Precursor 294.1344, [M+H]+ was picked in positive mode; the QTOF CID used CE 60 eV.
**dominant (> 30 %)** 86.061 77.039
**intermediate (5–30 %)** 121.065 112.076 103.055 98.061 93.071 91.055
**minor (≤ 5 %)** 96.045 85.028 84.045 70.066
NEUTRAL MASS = 293.1263
PRECURSOR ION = C15H20NO5+
FORMULA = C15H19NO5
NAME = 2-[4-(2-phenoxypropanoyl)morpholin-3-yl]acetic acid
SMILES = CC(Oc1ccccc1)C(=O)N1CCOCC1CC(=O)O
